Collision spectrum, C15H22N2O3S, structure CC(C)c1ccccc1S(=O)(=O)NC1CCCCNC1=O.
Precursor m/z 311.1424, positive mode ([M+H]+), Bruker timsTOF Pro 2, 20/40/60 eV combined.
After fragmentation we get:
84.0814 = 999 C5H10N+
91.0548 = 823 C7H7+
103.0546 = 101 C8H7+
104.0621 = 82 C8H8+
109.0111 = 106
111.0921 = 257 C6H11N2+
127.0870 = 91 C6H11N2O+
134.0188 = 179 C8H6S+
135.0266 = 376 C8H7S+
137.0425 = 174 C8H9S+
147.0267 = 565 C9H7S+
148.0341 = 369 C9H8S+
149.0419 = 409 C9H9S+
165.0373 = 324 C9H9OS+
167.0529 = 67 C9H11OS+
183.0479 = 173 C9H11O2S+
191.0489 = 420
266.1215 = 95 C14H20NO2S+
293.1324 = 397 C15H21N2O2S+
311.1431 = 433 C15H23N2O3S+
